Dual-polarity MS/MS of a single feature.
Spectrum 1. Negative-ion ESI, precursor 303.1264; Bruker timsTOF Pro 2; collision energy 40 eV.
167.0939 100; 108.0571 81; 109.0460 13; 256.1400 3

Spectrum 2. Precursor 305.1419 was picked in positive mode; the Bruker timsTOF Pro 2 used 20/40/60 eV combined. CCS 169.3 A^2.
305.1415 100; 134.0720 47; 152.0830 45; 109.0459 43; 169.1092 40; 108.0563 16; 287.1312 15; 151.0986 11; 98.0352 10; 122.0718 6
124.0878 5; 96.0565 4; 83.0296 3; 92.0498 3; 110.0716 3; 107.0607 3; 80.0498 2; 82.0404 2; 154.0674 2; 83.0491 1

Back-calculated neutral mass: 304.1337 from 303.1264 as [M-H]-; 304.1346 from 305.1419 as [M+H]+.
Q: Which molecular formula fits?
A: C15H17FN4O2
Q: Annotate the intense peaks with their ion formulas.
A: from the [M-H]- precursor, 167.0939 C7H11N4O-, 109.0460 C7H6F-, 108.0571 C5H6N3-
Q: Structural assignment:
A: c1ccc(F)c(CC(=O)NCC2CCC(c3ncn[nH]3)O2)c1
Q: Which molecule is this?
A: 2-(2-fluorophenyl)-N-{[(2R,5S)-5-(1H-1,2,4-triazol-5-yl)oxolan-2-yl]methyl}acetamide
